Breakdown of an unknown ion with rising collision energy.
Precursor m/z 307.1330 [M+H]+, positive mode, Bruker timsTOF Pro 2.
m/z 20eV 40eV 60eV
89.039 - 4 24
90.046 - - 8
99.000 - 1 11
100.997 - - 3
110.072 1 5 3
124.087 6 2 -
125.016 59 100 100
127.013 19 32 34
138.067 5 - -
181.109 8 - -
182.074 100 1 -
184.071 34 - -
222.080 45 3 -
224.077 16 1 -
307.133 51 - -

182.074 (C10H13ClN+) is most intense at low collision energy but is overtaken by 125.016 (C7H6Cl+) at high collision energy.
formula: C15H19ClN4O
smiles: CCN(CC(=O)Nc1ccn(C)n1)Cc1ccc(Cl)cc1
